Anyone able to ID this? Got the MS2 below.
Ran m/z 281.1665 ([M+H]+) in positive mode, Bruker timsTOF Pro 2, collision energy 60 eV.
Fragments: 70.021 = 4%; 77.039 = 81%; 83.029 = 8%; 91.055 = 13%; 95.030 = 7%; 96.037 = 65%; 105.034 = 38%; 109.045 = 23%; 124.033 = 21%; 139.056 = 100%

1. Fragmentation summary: 139.056 C8H8FO+, 96.037 C6H5F+, 77.039 C6H5+
2. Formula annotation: C15H21FN2O2
3. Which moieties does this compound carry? amide; methoxy; secondary amine; benzene ring; aryl fluoride
4. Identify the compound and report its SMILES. COc1ccc(CNC2(C(N)=O)CCCCC2)cc1F
